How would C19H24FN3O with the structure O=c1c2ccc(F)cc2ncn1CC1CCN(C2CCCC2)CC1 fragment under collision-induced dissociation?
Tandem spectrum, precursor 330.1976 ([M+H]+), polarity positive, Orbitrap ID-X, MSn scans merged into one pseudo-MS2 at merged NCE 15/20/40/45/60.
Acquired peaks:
41.0386: 2
69.0697: 9
70.0650: 2
98.0962: 75
166.1590: 40
262.1351: 3
330.1973: 100
